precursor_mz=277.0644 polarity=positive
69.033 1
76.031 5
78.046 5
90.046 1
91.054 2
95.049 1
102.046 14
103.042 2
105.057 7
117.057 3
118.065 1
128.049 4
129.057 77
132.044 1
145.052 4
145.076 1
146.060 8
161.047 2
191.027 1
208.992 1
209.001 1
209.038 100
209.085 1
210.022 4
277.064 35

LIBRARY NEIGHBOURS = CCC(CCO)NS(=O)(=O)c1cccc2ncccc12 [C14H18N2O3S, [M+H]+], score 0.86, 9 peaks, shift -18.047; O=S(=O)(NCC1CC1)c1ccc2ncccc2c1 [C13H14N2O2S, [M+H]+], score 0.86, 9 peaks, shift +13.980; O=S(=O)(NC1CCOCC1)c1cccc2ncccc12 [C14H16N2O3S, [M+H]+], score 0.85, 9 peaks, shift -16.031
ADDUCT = [M+H]+
NEUTRAL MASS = 276.0569
FORMULA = C13H12N2O3S
PRECURSOR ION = C13H13N2O3S+
FRAGMENTS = 209.038 C9H9N2O2S+; 129.057 C9H7N+; 128.049 C9H6N+
GROUPS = amide, sulfonamide, benzene ring, pyridine
SMILES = O=C(NS(=O)(=O)c1cccc2ncccc12)C1CC1
INSTRUMENT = Orbitrap ID-X, MSn scans merged into one pseudo-MS2
COLLISION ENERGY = NCE 20/30/40/60 merged
